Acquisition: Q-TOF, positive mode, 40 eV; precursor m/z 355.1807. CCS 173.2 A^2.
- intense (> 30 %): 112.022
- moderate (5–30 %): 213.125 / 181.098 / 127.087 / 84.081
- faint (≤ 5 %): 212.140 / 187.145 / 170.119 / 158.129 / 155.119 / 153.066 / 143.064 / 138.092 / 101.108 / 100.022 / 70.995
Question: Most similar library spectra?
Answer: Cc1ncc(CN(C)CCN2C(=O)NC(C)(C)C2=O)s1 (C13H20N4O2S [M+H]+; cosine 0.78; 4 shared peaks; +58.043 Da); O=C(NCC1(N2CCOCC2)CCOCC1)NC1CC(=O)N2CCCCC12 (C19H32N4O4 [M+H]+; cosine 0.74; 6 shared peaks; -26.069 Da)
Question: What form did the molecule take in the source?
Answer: [M+H]+
Question: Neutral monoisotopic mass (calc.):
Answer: 354.1726
Question: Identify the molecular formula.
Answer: C16H26N4O3S
Question: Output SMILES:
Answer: COCCC(=O)N1CCC(NC(=O)N(C)Cc2cnc(C)s2)CC1
